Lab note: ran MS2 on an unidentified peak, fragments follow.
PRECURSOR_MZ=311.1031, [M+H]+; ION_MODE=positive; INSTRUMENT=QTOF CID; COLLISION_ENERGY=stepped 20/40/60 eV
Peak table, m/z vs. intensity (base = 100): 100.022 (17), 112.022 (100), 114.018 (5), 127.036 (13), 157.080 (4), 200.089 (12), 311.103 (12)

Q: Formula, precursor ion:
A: C15H17F2N2OS+
Q: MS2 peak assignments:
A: 200.089 C10H12F2NO+, 157.080 C7H13N2S+, 127.036 C7H5F2+, 112.022 C5H6NS+, 100.022 C4H6NS+
Q: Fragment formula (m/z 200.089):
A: C10H12F2NO+
Q: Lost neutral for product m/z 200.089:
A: C5H5NS
Q: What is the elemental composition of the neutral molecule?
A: C15H16F2N2OS
Q: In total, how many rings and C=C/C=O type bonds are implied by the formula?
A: 8
Q: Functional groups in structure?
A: amide, benzene ring, thiazole, aryl fluoride
Q: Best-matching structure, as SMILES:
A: c1cnc(CCN(CC)C(=O)Cc2ccc(F)c(F)c2)s1
